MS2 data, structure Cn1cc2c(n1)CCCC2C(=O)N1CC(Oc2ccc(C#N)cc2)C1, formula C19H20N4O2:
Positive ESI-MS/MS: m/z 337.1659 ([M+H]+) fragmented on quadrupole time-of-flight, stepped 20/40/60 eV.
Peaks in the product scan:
Ion m/z: 337.1670, 192.1140, 163.0874, 135.0922, 121.0767, 120.0686, 107.0609, 94.0660, 93.0455, 80.0503, 77.0396
Relative intensity: 999, 47, 24, 806, 72, 27, 29, 85, 26, 20, 27
annotation: C19H21N4O2+, C10H14N3O+, C9H11N2O+, C8H11N2+, C7H9N2+, C7H8N2+, C6H7N2+, C6H8N+, C5H5N2+, C5H6N+, C6H5+
